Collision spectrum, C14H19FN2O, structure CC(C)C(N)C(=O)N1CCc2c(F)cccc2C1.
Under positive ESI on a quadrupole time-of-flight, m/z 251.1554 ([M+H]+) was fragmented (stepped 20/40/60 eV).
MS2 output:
High: 152.0880. Mid: 72.0814, 251.1557. Low: 117.0582, 123.0614, 132.0816, 135.0612.
Collision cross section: 159.1
